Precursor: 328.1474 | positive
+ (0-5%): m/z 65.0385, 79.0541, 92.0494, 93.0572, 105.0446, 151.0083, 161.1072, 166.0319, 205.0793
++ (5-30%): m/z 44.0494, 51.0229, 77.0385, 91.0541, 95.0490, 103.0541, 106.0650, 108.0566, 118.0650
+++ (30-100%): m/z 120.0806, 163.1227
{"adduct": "[M+H]+", "neutral_mass": "327.1405", "candidate_formulas": "C18H21N3OS (-1.3 ppm), C12H20F3N3O4 (-1.4 ppm), C10H23ClFN7S (-2.1 ppm), C12H24Cl2FN5 (+2.6 ppm), C11H18FN9S (+3.5 ppm); 18 CHNOPSFCl formulas within 5 ppm", "formula": "C18H21N3OS", "diagnostic_ions": "77.0385 = phenyl", "smiles": "COc1ccc(NC(=S)N2CCN(c3ccccc3)CC2)cc1", "name": "N-(4-methoxyphenyl)-4-phenylpiperazine-1-carbothioamide", "instrument": "Orbitrap ID-X, MSn scans merged into one pseudo-MS2", "collision_energy": "stepped or merged NCE 15/20/40/60"}
